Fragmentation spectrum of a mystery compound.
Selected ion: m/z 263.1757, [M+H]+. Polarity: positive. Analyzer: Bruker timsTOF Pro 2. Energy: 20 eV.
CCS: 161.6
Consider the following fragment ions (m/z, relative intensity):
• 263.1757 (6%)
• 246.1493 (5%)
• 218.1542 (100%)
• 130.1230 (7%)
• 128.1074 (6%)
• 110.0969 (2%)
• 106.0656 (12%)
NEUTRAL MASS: 262.1681
PRECURSOR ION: C15H23N2O2+
NEUTRAL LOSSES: H3N (ammonia) to 246.1493; CH3NO (formamide (or NH3 + CO)) to 218.1542
FORMULA: C15H22N2O2
SMILES: CC(O)C1CCN(C(=O)C(N)c2ccccc2)CC1
NAME: 2-amino-1-[4-(1-hydroxyethyl)piperidin-1-yl]-2-phenylethan-1-one
